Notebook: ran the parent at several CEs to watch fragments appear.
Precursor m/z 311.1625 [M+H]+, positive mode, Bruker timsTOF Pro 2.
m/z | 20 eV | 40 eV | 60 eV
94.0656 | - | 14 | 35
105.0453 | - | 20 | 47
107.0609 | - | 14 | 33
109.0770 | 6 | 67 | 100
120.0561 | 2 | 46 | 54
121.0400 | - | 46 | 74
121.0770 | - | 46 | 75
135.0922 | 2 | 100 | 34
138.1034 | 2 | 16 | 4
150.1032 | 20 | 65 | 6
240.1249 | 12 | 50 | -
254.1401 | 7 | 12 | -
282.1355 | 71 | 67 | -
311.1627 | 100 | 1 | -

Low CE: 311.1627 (C16H19N6O+) most intense. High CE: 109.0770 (C6H9N2+) most intense.
Fragments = 282.1355 C15H16N5O+, 254.1401 C14H16N5+, 240.1249 C13H14N5+, 150.1032 C8H12N3+, 138.1034 C7H12N3+, 135.0922 C8H11N2+, 121.0770 C7H9N2+, 121.0400 C6H5N2O+
Formula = C16H18N6O
Smiles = Cc1c(C2CNCC2c2nc(-c3ccncc3)no2)cnn1C
Name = rac-4-{5-[(3R,4S)-4-(1,5-dimethyl-1H-pyrazol-4-yl)pyrrolidin-3-yl]-1,2,4-oxadiazol-3-yl}pyridine
